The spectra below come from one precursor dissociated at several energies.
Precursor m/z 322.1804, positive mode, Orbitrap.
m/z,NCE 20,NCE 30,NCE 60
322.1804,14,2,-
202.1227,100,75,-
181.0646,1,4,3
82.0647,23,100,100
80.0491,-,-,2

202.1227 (C13H16NO+) is most intense at low collision energy but is overtaken by 82.0647 (C5H8N+) at high collision energy.
- Ionization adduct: [M+H]+
- Fragment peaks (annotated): 202.1227 C13H16NO+; 82.0647 C5H8N+
- Which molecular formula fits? C21H23NO2
- Annotated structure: O=C(CC1CCCC(CC(=O)c2ccccc2)N1)c1ccccc1
- Name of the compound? 2-(6-phenacylpiperidin-2-yl)-1-phenylethanone
